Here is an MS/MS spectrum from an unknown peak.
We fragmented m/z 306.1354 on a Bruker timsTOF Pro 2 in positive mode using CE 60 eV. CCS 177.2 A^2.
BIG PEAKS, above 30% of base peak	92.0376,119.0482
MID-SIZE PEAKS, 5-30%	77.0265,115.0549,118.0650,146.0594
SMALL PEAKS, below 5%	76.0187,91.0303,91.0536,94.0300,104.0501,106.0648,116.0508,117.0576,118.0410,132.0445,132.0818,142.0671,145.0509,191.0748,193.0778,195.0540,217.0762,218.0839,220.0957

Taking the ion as [M+H]+, the neutral mass is 306.1354 - 1.0073 = 305.1281 Da.
We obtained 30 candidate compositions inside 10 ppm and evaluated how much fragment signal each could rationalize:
C17H15N5O +1.5 ppm, 99%
C14H16FN5O2 -2.2 ppm, 99%
C12H15F4N5 +5.8 ppm, 94%
Rather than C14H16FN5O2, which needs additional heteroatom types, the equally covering C17H15N5O is selected (+1.5 ppm, RDBE 13).
Can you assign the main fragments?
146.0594 C9H8NO+, loss of C8H8N4
119.0482 C8H7O+, loss of C9H9N5
118.0650 C8H8N+, loss of C9H8N4O
115.0549 C9H7+, loss of C8H9N5O
77.0265 C5H3N+, loss of C12H13N4O
Everything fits C=CCN(C(=O)c1ccnc(-n2cncn2)c1)c1ccccc1, a C17H15N5O molecule.
